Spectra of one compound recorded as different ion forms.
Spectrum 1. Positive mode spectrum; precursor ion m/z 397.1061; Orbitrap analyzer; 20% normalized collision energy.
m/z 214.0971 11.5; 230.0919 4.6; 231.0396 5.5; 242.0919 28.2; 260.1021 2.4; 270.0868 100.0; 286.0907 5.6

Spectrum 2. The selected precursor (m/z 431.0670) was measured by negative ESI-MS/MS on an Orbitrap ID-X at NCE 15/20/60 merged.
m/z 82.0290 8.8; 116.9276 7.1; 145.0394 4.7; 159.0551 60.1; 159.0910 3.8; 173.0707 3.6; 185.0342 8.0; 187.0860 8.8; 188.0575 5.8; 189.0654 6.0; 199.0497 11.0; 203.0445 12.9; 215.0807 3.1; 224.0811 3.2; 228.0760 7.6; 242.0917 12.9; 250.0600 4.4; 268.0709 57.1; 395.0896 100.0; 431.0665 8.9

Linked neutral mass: 396.0988 from 397.1061 as [M+H]+; 396.0976 from 431.0670 as [M+Cl]-
Q: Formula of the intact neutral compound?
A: C20H17ClN4O3
Q: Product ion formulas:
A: from the [M+H]+ precursor, 270.0868 C14H12N3O3+, 242.0919 C13H12N3O2+, 230.0919 C12H12N3O2+, 214.0971 C12H12N3O+
Q: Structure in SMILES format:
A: O=C(Cn1c(=O)cnc2cc(C(=O)NC3CC3)ccc21)Nc1ccc(Cl)cc1
